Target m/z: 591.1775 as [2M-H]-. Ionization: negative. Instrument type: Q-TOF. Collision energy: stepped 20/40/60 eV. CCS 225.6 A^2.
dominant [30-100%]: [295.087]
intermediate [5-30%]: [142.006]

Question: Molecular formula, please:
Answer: C14H17ClN2O3
Question: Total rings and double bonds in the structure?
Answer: 7
Question: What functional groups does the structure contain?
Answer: amide; lactam; phenol; benzene ring; aryl chloride
Question: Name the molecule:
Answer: N-(3-chloro-2-hydroxyphenyl)-2-ethyl-6-oxopiperidine-4-carboxamide
Question: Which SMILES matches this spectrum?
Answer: CCC1CC(C(=O)Nc2cccc(Cl)c2O)CC(=O)N1
